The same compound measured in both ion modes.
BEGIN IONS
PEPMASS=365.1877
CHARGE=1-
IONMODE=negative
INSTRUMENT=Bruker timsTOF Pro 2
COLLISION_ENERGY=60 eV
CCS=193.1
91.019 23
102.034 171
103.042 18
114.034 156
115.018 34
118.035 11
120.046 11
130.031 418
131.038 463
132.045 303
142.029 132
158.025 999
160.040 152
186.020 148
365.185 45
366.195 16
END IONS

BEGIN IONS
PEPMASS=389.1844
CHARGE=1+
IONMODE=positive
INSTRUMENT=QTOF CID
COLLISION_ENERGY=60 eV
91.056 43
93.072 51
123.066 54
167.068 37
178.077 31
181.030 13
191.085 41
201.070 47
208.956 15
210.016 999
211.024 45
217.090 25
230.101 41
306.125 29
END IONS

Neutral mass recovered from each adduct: 366.1950 from 365.1877 as [M-H]-; 366.1952 from 389.1844 as [M+Na]+.
Q: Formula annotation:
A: C22H26N2O3
Q: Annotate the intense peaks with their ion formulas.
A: from the [M+Na]+ precursor, 230.101 C11H15N2NaO2+; 211.024 C10H6NNaO3+; 210.016 C10H5NNaO3+; 123.066 C5H10NNaO+; 91.056 C7H7+
Q: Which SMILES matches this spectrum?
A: O=C(c1ccc(-c2ccco2)[nH]c1=O)N1CCCC1CC1CC2CCC1C2
